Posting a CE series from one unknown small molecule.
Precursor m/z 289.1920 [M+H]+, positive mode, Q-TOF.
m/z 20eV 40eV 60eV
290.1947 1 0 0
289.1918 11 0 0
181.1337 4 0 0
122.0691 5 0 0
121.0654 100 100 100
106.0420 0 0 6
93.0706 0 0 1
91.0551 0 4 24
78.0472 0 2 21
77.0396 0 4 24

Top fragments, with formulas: 121.0654 C8H9O+, 91.0551 C7H7+, 78.0472 C6H6+, 77.0396 C6H5+. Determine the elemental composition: C17H24N2O2. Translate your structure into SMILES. COc1ccc(CN(C)C(=O)NCC2CC=CCC2)cc1.
